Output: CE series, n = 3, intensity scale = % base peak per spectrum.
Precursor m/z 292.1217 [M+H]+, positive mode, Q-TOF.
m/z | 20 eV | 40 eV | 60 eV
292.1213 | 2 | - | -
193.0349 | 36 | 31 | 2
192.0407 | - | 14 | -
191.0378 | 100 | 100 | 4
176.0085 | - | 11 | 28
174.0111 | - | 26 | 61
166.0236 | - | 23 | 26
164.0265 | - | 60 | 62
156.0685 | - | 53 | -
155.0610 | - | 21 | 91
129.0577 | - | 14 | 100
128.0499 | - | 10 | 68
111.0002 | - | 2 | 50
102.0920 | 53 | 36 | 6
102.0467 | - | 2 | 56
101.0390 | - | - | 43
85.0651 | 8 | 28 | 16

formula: C15H18ClN3O
smiles: O1CCCC1CNCc1c[nH]nc1-c1ccc(Cl)cc1
